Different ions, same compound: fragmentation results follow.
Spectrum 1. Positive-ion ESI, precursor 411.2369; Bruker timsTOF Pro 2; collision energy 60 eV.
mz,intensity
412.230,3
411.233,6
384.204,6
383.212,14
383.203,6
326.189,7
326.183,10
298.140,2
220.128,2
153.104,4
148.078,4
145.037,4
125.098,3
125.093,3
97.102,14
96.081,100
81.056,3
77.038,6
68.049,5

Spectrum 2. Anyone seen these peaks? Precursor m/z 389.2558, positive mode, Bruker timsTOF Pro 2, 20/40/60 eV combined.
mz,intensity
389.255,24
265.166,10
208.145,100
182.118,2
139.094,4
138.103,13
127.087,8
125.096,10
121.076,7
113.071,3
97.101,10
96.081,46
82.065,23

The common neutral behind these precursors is 388.2477 from 411.2369 as [M+Na]+, 388.2485 from 389.2558 as [M+H]+.
Formula	C21H32N4O3
Fragments	from the [M+Na]+ precursor, 148.078 C9H10NO+, 97.102 C7H13+, 96.081 C6H10N+, 77.038 C6H5+, 68.049 C4H6N+
Smiles	CC(C)c1nnc(C23CCC2CCN3C(=O)CNC(=O)CC2CCCCC2)o1
